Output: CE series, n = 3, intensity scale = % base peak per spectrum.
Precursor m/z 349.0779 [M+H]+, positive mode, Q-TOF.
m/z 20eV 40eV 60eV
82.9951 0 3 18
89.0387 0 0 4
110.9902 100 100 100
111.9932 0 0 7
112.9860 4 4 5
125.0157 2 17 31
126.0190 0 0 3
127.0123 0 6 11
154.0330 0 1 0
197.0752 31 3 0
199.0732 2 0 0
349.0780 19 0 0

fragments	197.0752 C9H13N2OS+; 125.0157 C7H6Cl+; 110.9902 C5H3OS+; 82.9951 C4H3S+
formula	C17H17ClN2O2S
smiles	O=C(Cc1ccc(Cl)cc1)N1CCN(C(=O)c2ccsc2)CC1
name	2-(4-chlorophenyl)-1-[4-(thiophene-3-carbonyl)piperazin-1-yl]ethan-1-one
